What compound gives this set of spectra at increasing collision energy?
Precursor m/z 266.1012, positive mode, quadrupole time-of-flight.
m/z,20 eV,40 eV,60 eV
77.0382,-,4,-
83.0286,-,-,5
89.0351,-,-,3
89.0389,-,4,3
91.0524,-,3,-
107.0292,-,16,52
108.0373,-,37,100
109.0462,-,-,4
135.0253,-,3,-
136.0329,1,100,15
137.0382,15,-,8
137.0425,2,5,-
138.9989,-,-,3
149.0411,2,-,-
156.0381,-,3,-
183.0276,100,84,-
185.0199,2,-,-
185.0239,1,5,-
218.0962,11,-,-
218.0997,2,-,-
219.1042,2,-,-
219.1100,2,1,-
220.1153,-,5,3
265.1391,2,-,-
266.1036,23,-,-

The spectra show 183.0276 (C9H8FOS+) as the strongest signal at low energy, with 108.0373 (C7H5F+) taking its place at high energy.
Adduct	[M+H-NH3]+
Fragments	218.0962 C13H13FNO+, 183.0276 C9H8FOS+, 136.0329 C8H5FO+, 108.0373 C7H5F+, 107.0292 C7H4F+
Formula	C14H19FN2OS
Smiles	CSCc1cc(C(=O)N2CCCC(N)C2)ccc1F
